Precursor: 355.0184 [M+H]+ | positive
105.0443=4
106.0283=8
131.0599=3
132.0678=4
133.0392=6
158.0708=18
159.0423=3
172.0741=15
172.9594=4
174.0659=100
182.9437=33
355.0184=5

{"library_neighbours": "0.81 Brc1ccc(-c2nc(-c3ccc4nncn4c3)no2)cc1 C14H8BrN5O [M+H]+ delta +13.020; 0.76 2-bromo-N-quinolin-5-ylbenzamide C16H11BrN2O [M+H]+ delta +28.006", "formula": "C16H11BrN4O", "precursor_ion": "C16H12BrN4O+", "fragments": "172.0741 C9H8N4+; 132.0678 C8H8N2+", "rdbe": "13", "smiles": "o1nc(-c2ccc3ncn(C)c3c2)nc1-c1ccc(Br)cc1", "name": "6-[5-(4-BROMOPHENYL)-1,2,4-OXADIAZOL-3-YL]-1-METHYL-1H-1,3-BENZODIAZOLE", "instrument": "Orbitrap ID-X", "collision_energy": "NCE 60%"}
